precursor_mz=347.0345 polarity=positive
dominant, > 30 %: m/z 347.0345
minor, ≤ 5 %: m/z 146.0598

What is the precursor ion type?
[M+H]+
Computed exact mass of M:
346.0276
What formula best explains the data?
C17H12Cl2N2O2
Write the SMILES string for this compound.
COc1c(Cl)cc(C(=O)Nc2cccc3ncccc23)cc1Cl
Which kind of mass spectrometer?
Orbitrap ID-X
CE:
20% (normalized)
